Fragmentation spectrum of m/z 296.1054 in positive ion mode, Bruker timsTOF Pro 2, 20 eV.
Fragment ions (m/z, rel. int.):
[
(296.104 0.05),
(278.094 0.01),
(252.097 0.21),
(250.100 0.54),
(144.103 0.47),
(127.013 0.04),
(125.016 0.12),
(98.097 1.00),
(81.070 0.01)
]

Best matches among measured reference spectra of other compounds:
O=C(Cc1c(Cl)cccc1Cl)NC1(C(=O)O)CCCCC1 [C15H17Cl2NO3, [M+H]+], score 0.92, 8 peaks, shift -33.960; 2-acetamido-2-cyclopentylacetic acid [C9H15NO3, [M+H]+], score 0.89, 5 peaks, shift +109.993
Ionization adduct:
[M+H]+
Neutral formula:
C15H18ClNO3
Main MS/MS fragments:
250.100 C14H17ClNO+, 144.103 C7H14NO2+, 98.097 C6H12N+
Annotation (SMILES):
O=C(Cc1ccc(Cl)cc1)NC1(C(=O)O)CCCCC1
